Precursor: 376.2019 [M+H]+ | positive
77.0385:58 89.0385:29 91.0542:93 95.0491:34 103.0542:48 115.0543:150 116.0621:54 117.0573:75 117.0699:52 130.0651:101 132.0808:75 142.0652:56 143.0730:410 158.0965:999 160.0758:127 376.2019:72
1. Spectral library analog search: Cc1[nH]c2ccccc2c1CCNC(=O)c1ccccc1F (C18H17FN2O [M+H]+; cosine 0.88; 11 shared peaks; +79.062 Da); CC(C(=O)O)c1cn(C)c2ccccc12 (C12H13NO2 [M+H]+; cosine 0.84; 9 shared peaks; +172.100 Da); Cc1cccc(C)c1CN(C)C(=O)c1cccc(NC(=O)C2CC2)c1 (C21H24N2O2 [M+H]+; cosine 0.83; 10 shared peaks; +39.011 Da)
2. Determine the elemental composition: C23H25N3O2
3. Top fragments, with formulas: 160.0758 C10H10NO+; 158.0965 C11H12N+; 143.0730 C10H9N+; 130.0651 C9H8N+; 115.0543 C9H7+
4. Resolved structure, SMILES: COc1cccc2ccn(CCC(=O)NCCc3cn(C)c4ccccc34)c12
5. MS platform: Orbitrap ID-X, MSn scans merged into one pseudo-MS2
6. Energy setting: NCE 20/30/40/60 merged
